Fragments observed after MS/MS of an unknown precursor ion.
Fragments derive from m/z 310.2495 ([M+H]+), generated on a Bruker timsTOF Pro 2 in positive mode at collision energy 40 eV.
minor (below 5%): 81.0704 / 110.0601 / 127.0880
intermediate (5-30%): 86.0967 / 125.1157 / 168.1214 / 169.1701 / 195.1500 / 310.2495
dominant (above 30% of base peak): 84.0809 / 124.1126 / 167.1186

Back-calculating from [M+H]+, 310.2495 - 1.0073 yields a neutral mass of 309.2422 Da.
Mass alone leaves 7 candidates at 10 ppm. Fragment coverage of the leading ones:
C10H31N9S -0.3 ppm, 41%
C17H31N3O2 +1.9 ppm, 96%
C10H28FN9O +6.9 ppm, 48%
C12H29F2N7 -9.8 ppm, 41%
Best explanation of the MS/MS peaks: C17H31N3O2 (+1.9 ppm, RDBE 4).
With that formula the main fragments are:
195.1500 C11H19N2O+, loss of C6H13NO
169.1701 C10H21N2+, loss of C7H11NO2
167.1186 C9H15N2O+, loss of C8H17NO
127.0880 C6H11N2O+, loss of C11H21NO
124.1126 C8H14N+, loss of C9H18N2O2
110.0601 C6H8NO+, loss of C11H24N2O
86.0967 C5H12N+, loss of C12H20N2O2
84.0809 C5H10N+, loss of C12H22N2O2; tetrahydropyridinium (piperidine type)
81.0704 C6H9+, loss of C11H23N3O2
The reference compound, O=C(NC1CCC(O)CC1)N1CCC(N2CCCCC2)CC1, has the formula C17H31N3O2.
